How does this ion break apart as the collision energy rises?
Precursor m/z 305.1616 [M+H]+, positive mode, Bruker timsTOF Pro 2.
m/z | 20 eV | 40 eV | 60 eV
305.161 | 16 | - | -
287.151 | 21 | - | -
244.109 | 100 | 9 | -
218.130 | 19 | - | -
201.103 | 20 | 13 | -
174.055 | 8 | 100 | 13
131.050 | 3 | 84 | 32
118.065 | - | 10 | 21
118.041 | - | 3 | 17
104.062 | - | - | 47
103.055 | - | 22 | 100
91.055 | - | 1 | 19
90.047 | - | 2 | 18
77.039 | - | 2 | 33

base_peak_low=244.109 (C13H14N3O2+); base_peak_high=103.055 (C8H7+)
Molecular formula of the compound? C15H20N4O3
Canonical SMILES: CCc1noc(-c2ccc(CCNC(=O)NCCO)cc2)n1
